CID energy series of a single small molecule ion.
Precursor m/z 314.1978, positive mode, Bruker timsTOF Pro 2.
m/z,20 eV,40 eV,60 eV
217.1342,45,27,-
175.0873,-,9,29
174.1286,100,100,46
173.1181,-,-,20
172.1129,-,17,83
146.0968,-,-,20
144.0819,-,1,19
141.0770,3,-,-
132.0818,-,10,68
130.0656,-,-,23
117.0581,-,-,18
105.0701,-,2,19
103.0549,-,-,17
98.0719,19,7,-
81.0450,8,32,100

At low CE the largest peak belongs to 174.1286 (C12H16N+); by high CE, 81.0450 (C4H5N2+) is largest.
Which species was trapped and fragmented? [M+H]+. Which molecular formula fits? C17H23N5O. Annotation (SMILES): c1c(C(C)NC(=O)NCc2cc[nH]n2)cccc1N1CCCC1.
